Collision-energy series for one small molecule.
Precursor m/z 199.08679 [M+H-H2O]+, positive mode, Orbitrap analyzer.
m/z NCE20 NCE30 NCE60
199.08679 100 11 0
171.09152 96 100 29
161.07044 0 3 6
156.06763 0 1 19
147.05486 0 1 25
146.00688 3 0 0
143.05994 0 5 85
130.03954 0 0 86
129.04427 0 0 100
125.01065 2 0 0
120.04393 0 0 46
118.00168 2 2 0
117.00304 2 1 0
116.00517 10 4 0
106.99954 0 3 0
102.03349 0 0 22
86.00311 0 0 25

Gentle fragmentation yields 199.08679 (C12H11N2O+) as the main ion, while stronger fragmentation makes 129.04427 (C8H5N2+) the main ion.
Key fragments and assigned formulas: 171.09152 C11H11N2+; 156.06763 C10H8N2+; 143.05994 C9H7N2+; 129.04427 C8H5N2+. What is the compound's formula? C12H12N2O2. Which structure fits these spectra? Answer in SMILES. n1cc(CC(C)C(=O)O)nc2ccccc12.
